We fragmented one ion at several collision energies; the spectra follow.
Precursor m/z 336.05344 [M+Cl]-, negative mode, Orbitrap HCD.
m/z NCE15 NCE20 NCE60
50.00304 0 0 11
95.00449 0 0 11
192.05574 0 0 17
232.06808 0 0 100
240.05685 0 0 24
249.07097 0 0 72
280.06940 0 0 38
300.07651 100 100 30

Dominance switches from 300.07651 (C13H10F4N3O-) to 232.06808 (C12H8F2N3-) across the collision energy range.
Q: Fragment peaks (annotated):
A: 300.07651 C13H10F4N3O-, 280.06940 C13H9F3N3O-, 249.07097 C12H9F2N3O-, 240.05685 C13H7FN3O-, 232.06808 C12H8F2N3-, 192.05574 C12H6N3-
Q: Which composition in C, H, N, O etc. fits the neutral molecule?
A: C13H11F4N3O
Q: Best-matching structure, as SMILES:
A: Cc1nc(Nc2ccc(OC(F)F)cc2)cc(C(F)F)n1
